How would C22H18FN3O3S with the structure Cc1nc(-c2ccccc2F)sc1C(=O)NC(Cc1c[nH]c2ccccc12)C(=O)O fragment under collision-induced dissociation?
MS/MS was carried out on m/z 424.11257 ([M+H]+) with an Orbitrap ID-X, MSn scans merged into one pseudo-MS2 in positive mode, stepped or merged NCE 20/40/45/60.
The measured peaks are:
INTENSE [>30%]: [220.02282 [C11H7FNOS+]; 70.99490; 194.04349 [C10H9FNS+]; 192.02781 [C10H7FNS+]]
MODERATE [5-30%]: [424.11264 [C22H19FN3O3S+]; 44.97935; 185.07106 [C11H9N2O+]; 139.00121]
